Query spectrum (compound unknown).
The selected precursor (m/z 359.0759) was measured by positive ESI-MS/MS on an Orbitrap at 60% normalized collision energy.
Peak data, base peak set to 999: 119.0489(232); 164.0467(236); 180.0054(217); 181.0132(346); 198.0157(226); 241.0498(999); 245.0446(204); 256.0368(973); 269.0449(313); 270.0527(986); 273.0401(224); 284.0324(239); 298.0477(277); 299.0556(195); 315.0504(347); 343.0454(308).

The [M+H]+ assignment implies a neutral mass of 359.0759 - 1.0073 = 358.0686 Da.
72 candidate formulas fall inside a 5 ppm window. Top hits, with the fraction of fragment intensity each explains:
C18H14O8 -0.7 ppm, 100%
C14H10F4N4O3 -0.8 ppm, 100%
C12H15N4O7P +2.2 ppm, 100%
Equal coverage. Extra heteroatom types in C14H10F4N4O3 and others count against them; C18H14O8 stands (-0.7 ppm, RDBE 12).
Major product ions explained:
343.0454 C17H11O8+, loss of CH4
315.0504 C16H11O7+, loss of C2H4O
299.0556 C16H11O6+, loss of C2H4O2
298.0477 C16H10O6+, loss of C2H5O2
284.0324 C15H8O6+, loss of C3H7O2
270.0527 C15H10O5+, loss of C3H5O3
269.0449 C15H9O5+, loss of C3H6O3
164.0467 C9H8O3+, loss of C9H7O5
119.0489 C8H7O+, loss of C10H8O7
Substructures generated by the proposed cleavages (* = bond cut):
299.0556 *c1cc(-c2coc3cc4c(c(O)c3c2=O)OCO4)cc(O)c1*
298.0477 *c1cc(-c2coc3cc4c(c(O)c3c2=O)OCO4)cc(O)c1*
Identified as Dichotomitin (C18H14O8); SMILES: COc1cc(-c2coc3cc4c(c(O)c3c2=O)OCO4)cc(O)c1OC
Which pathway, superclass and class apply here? Shikimates and Phenylpropanoids; Isoflavonoids; Isoflavones
Occurrence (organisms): Iris potaninii, Iris domestica
